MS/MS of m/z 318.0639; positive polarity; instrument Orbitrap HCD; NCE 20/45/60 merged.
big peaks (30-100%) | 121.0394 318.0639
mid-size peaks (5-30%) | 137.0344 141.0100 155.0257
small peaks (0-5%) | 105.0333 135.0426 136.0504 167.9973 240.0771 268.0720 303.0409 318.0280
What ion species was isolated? [M+H]+
Base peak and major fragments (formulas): 155.0257 C8H8ClO+, 141.0100 C7H6ClO+, 136.0504 C6H6N3O+, 135.0426 C6H5N3O+
Formula: C15H12ClN3O3
Notes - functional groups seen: methoxy, benzene ring, pyridine, aryl chloride
What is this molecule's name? 5-{5-[(3-CHLORO-4-METHOXYPHENYL)METHYL]-1,2,4-OXADIAZOL-3-YL}-1,2-DIHYDROPYRIDIN-2-ONE
Molecular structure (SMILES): COc1ccc(Cc2nc(-c3ccc(=O)[nH]c3)no2)cc1Cl
